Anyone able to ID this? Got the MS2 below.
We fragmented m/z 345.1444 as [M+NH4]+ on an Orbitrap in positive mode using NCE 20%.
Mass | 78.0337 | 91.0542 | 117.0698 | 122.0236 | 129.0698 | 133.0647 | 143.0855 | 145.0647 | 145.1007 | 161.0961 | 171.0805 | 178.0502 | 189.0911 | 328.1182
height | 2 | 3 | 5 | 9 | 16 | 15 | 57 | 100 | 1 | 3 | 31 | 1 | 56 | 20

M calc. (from [M+NH4]+): 345.1444 - 18.0338 = 327.1106 Da
Candidates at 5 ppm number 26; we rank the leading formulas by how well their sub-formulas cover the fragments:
C18H17NO5 -0.3 ppm, 100%
C16H19F2NO2S +0.4 ppm, 99%
C11H14FN7O4 +4.4 ppm, 94%
C12H18N5O4P +2.9 ppm, 93%
C15H18FNO6 -3.8 ppm, 90%
The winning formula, C18H17NO5, shows a -0.3 ppm deviation and RDBE 11.
Product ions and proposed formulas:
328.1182 C18H18NO5+, loss of ammonia from the adduct (H3N)
189.0911 C12H13O2+, loss of C6H8N2O3
171.0805 C12H11O+, loss of C6H10N2O4
145.0647 C10H9O+, loss of C8H12N2O4
143.0855 C11H11+, loss of C7H10N2O5
Suggested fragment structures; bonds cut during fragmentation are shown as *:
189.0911 *CC1CC(Cc2ccccc2)C(=O)O1
145.0647 *CC(Cc1ccccc1)C(*)=O
Final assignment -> 3BDO, C18H17NO5, O=C1OC(COc2ccccc2[N+](=O)[O-])CC1Cc1ccccc1
Chemical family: Nitrobenzenes
